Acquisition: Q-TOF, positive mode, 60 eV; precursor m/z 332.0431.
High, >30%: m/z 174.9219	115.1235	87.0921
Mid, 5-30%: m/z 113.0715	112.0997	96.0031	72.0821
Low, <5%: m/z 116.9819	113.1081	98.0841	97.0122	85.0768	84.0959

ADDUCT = [M+H]+
NEUTRAL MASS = 331.0354
PRECURSOR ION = C12H19BrN3OS+
FORMULA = C12H18BrN3OS
GROUPS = tertiary amine; urea; thiophene; aryl bromide
SMILES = CN1CCCN(C(=O)NCc2cc(Br)cs2)CC1
NAME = N-[(4-bromothiophen-2-yl)methyl]-4-methyl-1,4-diazepane-1-carboxamide
